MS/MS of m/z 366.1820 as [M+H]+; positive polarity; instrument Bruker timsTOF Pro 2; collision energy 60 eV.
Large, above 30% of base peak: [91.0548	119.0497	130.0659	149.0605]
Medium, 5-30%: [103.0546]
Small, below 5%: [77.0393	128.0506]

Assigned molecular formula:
C21H23N3O3
Top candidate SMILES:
CCN(Cc1ccc2[nH]ccc2c1)C(=O)NC(C)c1ccc2c(c1)OCO2
